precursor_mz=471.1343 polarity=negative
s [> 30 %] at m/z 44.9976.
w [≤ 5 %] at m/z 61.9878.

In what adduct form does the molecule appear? [M+HCOO]-
What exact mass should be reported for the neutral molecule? 426.1362
Which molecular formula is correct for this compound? C21H22N4O4S
Which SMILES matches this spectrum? C1(n2c(C(C)C)nc3ccccc32)CN(S(=O)(=O)c2ccc3oc(=O)n(C)c3c2)C1
Instrument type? Orbitrap ID-X
Collision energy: NCE 20
